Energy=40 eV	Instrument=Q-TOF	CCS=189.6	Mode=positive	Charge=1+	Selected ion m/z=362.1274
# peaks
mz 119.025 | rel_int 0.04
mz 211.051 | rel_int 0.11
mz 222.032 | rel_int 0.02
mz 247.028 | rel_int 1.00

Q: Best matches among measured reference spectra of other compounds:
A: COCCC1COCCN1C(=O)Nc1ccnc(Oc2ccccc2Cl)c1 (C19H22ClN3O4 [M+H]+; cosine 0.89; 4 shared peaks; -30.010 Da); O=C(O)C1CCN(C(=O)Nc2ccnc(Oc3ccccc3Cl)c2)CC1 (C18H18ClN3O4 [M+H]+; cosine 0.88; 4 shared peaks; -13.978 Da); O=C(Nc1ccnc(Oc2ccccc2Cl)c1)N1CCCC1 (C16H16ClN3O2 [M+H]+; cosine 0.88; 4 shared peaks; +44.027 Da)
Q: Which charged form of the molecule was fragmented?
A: [M+H]+
Q: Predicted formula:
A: C18H20ClN3O3
Q: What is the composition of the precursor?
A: C18H21ClN3O3+
Q: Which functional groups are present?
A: urea; benzene ring; pyridine; morpholine; aryl chloride
Q: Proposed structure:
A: CC1CN(C(=O)Nc2ccnc(Oc3ccccc3Cl)c2)CC(C)O1
Q: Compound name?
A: (2R,6S)-N-[2-(2-chlorophenoxy)pyridin-4-yl]-2,6-dimethylmorpholine-4-carboxamide
